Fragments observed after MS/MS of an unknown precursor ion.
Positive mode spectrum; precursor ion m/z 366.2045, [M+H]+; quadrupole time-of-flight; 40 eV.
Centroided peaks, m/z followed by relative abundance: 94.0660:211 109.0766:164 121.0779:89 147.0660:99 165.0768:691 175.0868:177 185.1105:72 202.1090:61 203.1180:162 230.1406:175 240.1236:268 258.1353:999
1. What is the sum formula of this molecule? C19H23N7O
2. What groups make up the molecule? amide, aniline nitrogen, pyridine, piperidine, pyrazole, pyrimidine
3. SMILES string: Cc1cccc(NC(=O)C2CCCN(c3nc(C)nc4c3cnn4C)C2)n1
4. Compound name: 1-{1,6-dimethyl-1H-pyrazolo[3,4-d]pyrimidin-4-yl}-N-(6-methylpyridin-2-yl)piperidine-3-carboxamide
